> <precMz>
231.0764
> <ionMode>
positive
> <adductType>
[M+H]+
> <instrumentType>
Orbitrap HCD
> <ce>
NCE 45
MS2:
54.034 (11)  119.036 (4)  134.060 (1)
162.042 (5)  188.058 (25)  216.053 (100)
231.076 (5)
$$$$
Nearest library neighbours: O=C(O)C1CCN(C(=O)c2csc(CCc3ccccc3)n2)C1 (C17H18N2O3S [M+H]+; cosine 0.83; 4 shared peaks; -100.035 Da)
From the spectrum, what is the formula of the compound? C12H10N2O3
What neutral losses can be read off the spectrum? CH3 (a methyl radical) to 216.053
Output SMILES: COc1ccccc1-c1ncc(C(=O)O)cn1
